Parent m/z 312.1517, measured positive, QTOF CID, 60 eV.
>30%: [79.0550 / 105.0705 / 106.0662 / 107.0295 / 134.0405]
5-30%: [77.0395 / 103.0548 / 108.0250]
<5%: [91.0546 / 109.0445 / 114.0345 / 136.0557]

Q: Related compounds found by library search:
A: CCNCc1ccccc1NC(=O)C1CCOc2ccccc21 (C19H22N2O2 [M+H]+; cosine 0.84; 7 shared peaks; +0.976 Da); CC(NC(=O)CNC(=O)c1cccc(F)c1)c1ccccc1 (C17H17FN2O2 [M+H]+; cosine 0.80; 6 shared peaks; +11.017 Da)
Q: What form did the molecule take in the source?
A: [M+H]+
Q: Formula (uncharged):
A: C18H18FN3O
Q: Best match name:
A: 3-{[(3-cyano-4-fluorophenyl)methyl](methyl)amino}-3-phenylpropanamide
Q: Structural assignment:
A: N(C)(Cc1ccc(F)c(C#N)c1)C(CC(N)=O)c1ccccc1
